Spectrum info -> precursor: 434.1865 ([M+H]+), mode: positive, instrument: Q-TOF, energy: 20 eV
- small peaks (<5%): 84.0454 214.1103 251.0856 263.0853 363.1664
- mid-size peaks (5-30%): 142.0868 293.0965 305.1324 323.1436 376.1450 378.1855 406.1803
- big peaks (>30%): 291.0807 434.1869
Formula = C20H27N5O4S
Smiles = c1ccc(-n2nnc(C(=O)N3CC(C)OC(C)C3)c2C)c2c1CN(S(C)(=O)=O)CC2
